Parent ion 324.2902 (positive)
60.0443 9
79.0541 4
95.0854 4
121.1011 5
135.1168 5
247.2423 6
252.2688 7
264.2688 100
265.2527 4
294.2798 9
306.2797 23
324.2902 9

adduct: [M+H-H2O]+
candidate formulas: C20H39NO3 (+1.4 ppm)
formula: C20H39NO3
fragments: 306.2797 C20H36NO+, 294.2798 C19H36NO+, 264.2688 C18H34N+, 252.2688 C17H34N+, 247.2423 C18H31+, 135.1168 C10H15+, 121.1011 C9H13+, 60.0443 C2H6NO+
rdbe: 2
smiles: CCCCCCCCCCCCCC=CC(O)C(CO)NC(C)=O
name: N-acetylsphingosine
instrument: Orbitrap ID-X
collision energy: 15% (normalized)
